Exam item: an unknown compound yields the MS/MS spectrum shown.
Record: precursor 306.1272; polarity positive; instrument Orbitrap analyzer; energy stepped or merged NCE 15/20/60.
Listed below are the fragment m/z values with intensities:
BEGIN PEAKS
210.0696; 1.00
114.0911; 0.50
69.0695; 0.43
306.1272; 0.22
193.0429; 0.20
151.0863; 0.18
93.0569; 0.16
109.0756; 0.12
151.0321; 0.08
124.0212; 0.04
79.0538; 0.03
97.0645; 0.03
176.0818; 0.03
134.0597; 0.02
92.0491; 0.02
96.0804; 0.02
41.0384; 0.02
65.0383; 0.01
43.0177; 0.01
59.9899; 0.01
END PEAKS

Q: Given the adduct [M+H]+, what is the neutral mass? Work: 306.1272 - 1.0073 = 305.1199 Da.
How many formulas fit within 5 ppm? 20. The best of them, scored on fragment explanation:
C15H19N3O2S +0.4 ppm, 100%
C12H20FN3O3S -3.3 ppm, 92%
C12H17F2N3O4 +4.0 ppm, 88%
The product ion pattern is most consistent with C15H19N3O2S (mass error +0.4 ppm, RDBE 8).
Explained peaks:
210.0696 C9H12N3OS+, loss of C6H8O
193.0429 C9H9N2OS+, loss of C6H11NO
151.0863 C8H11N2O+, loss of C7H9NOS
151.0321 C7H7N2S+, loss of C8H13NO2
124.0212 C6H6NS+, loss of C9H14N2O2
114.0911 C6H12NO+, loss of C9H8N2OS
109.0756 C6H9N2+, loss of C9H11NO2S
93.0569 C6H7N+, loss of C9H13N2O2S
69.0695 C5H9+, loss of C10H11N3O2S
Answer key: N-{[4-(acetylamino)phenyl]carbamothioyl}cyclopentanecarboxamide (C15H19N3O2S); SMILES c1cc(NC(C)=O)ccc1NC(=S)NC(=O)C1CCCC1
